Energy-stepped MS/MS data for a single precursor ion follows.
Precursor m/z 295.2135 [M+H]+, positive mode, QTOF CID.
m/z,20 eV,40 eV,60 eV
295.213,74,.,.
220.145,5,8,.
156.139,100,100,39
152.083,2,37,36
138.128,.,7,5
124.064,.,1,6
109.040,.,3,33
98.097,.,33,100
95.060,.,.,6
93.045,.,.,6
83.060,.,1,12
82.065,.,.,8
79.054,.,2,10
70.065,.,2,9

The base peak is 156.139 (C9H18NO+) when the collision energy is low and 98.097 (C6H12N+) when it is high.
- Give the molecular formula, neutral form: C15H26N4O2
- Please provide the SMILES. COc1ccnc(N(C)CC2CCN(CC(C)O)CC2)n1
- Give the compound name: 1-(4-{[(4-methoxypyrimidin-2-yl)(methyl)amino]methyl}piperidin-1-yl)propan-2-ol
